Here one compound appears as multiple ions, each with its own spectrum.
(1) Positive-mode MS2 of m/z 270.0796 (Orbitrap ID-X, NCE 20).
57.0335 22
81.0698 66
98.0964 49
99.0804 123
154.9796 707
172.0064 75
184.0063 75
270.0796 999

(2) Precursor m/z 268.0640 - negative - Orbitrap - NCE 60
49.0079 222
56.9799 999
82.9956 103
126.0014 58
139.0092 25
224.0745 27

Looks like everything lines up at 269.0723 from 270.0796 as [M+H]+; 269.0713 from 268.0640 as [M-H]- neutral.
Formula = C12H15NO4S
Fragments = from the [M-H]- precursor, 126.0014 C5H4NOS-; 82.9956 C4H3S-
Smiles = c1(C(=O)O)ccc(C(=O)NCC2CCCOC2)s1
